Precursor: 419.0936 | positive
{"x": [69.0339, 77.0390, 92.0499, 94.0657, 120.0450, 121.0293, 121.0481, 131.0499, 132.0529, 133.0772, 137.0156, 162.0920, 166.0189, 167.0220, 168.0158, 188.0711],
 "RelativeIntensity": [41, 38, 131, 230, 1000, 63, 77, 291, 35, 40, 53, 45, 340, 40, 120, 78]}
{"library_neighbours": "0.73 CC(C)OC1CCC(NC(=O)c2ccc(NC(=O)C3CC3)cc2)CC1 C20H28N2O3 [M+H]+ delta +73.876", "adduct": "[M+H]+", "candidate_formulas": "C14H24FO9PS (+0.1 ppm), C21H20Cl2N2O3 (+2.9 ppm), C20H16F6OS (+8.9 ppm); 271 CHNOPSFCl formulas within 10 ppm", "formula": "C21H20Cl2N2O3", "smiles": "CN(C(=O)c1ccc(NC(=O)C2CC2)cc1)C1c2cc(Cl)cc(Cl)c2CC1O", "instrument": "Bruker timsTOF Pro 2", "collision_energy": "60 eV", "ccs": "206.8"}
